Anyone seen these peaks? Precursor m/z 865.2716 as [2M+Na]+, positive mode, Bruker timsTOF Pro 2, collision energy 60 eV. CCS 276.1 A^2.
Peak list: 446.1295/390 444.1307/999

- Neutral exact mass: 421.1404
- Based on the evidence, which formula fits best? C20H24ClN3O5
- Precursor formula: C40H48Cl2N6NaO10+
